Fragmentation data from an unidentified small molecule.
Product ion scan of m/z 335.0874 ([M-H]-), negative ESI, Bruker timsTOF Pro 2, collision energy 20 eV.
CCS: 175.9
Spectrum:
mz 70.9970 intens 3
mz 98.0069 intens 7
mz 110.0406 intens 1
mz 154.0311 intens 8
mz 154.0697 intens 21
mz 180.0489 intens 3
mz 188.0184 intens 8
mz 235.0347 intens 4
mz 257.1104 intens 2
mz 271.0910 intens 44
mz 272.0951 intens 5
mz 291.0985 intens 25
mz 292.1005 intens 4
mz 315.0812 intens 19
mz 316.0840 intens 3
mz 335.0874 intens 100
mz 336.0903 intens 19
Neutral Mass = 336.0944
Precursor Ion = C16H16FN2O3S-
Fragments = 315.0812 C16H15N2O3S-, 291.0985 C15H16FN2OS-, 271.0910 C15H15N2OS-, 154.0697 C8H12NS-, 154.0311 C7H5FNO2-
Neutral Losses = FH (hydrogen fluoride) to 315.0812; CO2 (carbon dioxide) to 291.0985
Formula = C16H17FN2O3S
Rdbe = 9
Groups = carboxylic acid; amide; benzene ring; thiazole; aryl fluoride
Smiles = c1(C(=O)O)ccc(F)c(NC(=O)Cc2csc(C(C)(C)C)n2)c1
